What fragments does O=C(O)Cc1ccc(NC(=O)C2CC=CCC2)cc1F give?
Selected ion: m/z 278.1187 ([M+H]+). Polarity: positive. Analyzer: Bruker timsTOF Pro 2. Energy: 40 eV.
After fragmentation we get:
      m/z       int     label
   77.040        16
   79.055        17
   81.071        49     C6H9+
   97.046        14    C6H6F+
  104.050        27
  124.057        58   C7H7FN+
  126.036       100
  168.046        14 C8H7FNO2+
Ion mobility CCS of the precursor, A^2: 167.7
